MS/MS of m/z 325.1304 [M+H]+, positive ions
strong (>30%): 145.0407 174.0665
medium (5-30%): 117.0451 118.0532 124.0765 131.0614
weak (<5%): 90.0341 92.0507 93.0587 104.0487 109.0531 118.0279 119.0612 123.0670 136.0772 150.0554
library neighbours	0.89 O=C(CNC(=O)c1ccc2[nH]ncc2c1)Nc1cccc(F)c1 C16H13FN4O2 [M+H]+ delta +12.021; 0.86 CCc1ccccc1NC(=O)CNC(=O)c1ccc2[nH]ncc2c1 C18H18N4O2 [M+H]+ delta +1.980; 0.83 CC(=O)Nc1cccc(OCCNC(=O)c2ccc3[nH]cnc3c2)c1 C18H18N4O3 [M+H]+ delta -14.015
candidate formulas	C11H22Cl2N6O (-0.3 ppm), C17H16N4O3 (+2.7 ppm), C17H24O2S2 (+4.2 ppm), C13H22ClFN2O4 (-6.4 ppm), C17H19ClF2N2 (+8.1 ppm); 48 CHNOPSFCl formulas within 10 ppm
formula	C17H16N4O3
fragments	174.0665 C9H8N3O+, 145.0407 C8H5N2O+, 131.0614 C8H7N2+, 124.0765 C7H10NO+, 118.0532 C7H6N2+, 117.0451 C7H5N2+, 92.0507 C6H6N+, 90.0341 C6H4N+
groups	amide, methoxy, benzene ring, pyrazole
smiles	n1cc2cc(C(=O)NCC(=O)Nc3cccc(OC)c3)ccc2[nH]1
name	2-[(1H-indazol-5-yl)formamido]-N-(3-methoxyphenyl)acetamide
instrument	Bruker timsTOF Pro 2
collision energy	40 eV
ccs	197.2
